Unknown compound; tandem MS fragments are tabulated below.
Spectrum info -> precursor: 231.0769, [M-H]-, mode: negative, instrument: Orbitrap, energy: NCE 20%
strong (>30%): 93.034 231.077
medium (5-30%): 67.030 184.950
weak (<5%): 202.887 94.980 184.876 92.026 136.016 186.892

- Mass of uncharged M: 232.0848
- Annotate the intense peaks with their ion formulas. 93.034 C6H5O-; 67.030 C3H3N2-
- Can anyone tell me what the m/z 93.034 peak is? C6H5O-
- Composition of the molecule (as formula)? C12H12N2O3
- DBE: 8
- Groups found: carboxylic acid, benzene ring, imidazole
- Putative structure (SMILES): O=C(O)c1ccc(OCCn2ccnc2)cc1
- Which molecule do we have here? Dazoxiben
